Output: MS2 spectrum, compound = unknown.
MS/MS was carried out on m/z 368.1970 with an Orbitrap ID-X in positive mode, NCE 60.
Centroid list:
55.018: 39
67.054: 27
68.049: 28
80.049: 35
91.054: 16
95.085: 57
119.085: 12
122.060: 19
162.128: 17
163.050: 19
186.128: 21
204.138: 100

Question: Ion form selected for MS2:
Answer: [M+H]+
Question: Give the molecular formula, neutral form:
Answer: C21H25N3O3
Question: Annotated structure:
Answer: O=C(CC1(Cn2cccc2)CCCCC1)Nc1ccc2c(c1)OCC(=O)N2
